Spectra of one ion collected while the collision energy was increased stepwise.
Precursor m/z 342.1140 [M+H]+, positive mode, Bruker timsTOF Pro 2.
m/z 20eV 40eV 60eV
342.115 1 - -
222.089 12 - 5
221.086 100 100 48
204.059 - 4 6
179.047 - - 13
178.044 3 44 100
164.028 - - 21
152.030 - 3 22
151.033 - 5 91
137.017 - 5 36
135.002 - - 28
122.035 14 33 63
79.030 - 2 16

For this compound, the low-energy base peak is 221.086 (C10H13N4S+) and the high-energy base peak is 178.044 (C8H8N3S+).
Question: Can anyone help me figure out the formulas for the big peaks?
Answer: 221.086 C10H13N4S+, 178.044 C8H8N3S+, 164.028 C7H6N3S+, 137.017 C6H5N2S+, 135.002 C6H3N2S+, 122.035 C5H4N3O+, 79.030 C4H3N2+
Question: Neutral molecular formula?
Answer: C15H15N7OS
Question: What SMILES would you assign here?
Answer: O=C(Nc1ccncn1)N1CCN(c2ncnc3sccc23)CC1
